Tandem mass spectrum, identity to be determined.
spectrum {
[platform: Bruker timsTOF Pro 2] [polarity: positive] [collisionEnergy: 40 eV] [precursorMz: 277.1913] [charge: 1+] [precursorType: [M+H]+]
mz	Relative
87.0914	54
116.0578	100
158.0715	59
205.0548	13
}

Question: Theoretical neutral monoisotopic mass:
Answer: 276.1838
Question: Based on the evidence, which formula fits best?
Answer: C16H24N2O2
Question: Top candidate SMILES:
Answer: c1cccc(CC(C)CC(=O)N2CCC(N)C2)c1OC
